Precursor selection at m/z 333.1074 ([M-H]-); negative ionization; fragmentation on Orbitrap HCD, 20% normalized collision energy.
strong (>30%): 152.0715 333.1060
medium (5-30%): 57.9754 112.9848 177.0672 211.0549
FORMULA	C17H19FN2O2S
SMILES	COc1cc(NC(=S)NCCc2ccc(F)cc2)cc(OC)c1
